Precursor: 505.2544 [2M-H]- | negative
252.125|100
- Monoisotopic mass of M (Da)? 253.1314
- Molecular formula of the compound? C13H19NO4
- MS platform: Bruker timsTOF Pro 2
- CE: 20 eV
- CCS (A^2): 218.3
